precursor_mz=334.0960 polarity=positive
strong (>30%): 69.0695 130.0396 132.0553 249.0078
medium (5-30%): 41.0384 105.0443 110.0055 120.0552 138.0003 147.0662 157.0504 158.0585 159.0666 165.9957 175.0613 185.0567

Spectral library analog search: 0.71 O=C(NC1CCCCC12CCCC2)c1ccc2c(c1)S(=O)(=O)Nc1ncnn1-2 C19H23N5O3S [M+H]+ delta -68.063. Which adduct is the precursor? [M+H]+. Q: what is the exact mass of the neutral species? 333.0896. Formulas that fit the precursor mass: C10H19F3N3O2PS (-0.1 ppm), C8H18Cl2FN7O2 (+1.3 ppm), C16H16ClN3O3 (+2.1 ppm), C14H15N5O3S (-2.5 ppm), C14H18ClF2N3S (+2.8 ppm); 35 CHNOPSFCl formulas within 5 ppm. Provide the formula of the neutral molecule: C14H15N5O3S. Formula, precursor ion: C14H16N5O3S+. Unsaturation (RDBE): 10. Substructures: amide; sulfonamide; benzene ring. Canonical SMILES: CC1(NC(=O)c2ccc3c(c2)S(=O)(=O)Nc2ncnn2-3)CCC1. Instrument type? Orbitrap ID-X. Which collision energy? NCE 60%.
